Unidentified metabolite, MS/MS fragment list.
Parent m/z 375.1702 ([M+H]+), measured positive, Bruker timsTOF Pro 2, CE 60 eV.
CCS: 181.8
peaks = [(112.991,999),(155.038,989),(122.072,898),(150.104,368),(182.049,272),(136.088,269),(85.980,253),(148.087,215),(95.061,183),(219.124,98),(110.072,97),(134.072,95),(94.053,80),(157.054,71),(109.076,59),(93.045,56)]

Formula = C18H23ClN6O
Groups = amide; aniline nitrogen; pyrimidine; aryl chloride
Smiles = Cc1ccc(N2CCCN(C(=O)c3nc(C(C)C)ncc3Cl)CC2)nn1
